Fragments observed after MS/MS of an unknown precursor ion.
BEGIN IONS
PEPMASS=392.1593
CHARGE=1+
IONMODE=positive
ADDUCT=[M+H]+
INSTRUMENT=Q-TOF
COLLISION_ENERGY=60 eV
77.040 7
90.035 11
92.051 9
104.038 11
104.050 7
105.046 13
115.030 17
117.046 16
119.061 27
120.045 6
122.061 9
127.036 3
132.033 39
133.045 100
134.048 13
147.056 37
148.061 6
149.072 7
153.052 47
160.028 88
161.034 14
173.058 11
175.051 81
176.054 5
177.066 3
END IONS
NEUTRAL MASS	391.1508
FORMULA	C20H20F3N3O2
SMILES	FC(F)(F)c1ccc(CCN(CC)C(=O)c2cnn3c(OC)cccc23)cc1
